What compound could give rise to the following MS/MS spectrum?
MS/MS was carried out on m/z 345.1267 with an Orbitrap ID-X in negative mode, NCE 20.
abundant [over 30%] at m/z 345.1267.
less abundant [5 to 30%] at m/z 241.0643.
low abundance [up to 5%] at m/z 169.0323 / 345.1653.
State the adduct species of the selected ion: [M-H]-
Fragment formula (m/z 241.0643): C10H13N2O3S-
Deduce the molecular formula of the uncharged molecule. C18H22N2O3S
Suggested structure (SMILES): Cc1ccc(C)c(S(=O)(=O)NCC(=O)NCCc2ccccc2)c1
Name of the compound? 2-(2,5-dimethylphenylsulfonamido)-N-phenethylacetamide
